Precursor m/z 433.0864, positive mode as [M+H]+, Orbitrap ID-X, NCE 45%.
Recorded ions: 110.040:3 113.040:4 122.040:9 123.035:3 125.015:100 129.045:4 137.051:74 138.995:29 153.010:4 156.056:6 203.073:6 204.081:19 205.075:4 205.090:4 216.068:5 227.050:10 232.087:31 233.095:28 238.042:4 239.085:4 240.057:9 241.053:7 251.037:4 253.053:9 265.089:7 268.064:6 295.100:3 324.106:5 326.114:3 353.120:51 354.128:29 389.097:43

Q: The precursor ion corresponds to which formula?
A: C23H15ClFN4O2+
Q: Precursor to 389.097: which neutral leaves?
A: CO2
Q: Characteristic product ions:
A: 125.015 = chlorobenzyl
Q: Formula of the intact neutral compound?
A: C23H14ClFN4O2
Q: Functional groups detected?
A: ketone, benzene ring, pyrimidine, aryl fluoride, aryl chloride
Q: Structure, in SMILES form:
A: c1(-c2nc3c4ccccc4n(CC(=O)c4cccc(Cl)c4)c(=O)n3n2)cccc(F)c1
